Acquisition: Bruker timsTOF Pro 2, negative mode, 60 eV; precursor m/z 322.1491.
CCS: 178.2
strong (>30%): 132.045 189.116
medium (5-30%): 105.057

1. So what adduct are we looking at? [M-H]-
2. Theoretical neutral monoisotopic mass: 323.1555
3. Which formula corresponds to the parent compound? C17H25NO3S
4. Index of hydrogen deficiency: 6
5. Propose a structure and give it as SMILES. CC(C)(C)C(=O)Nc1cccc(CS(=O)C2CCOCC2)c1
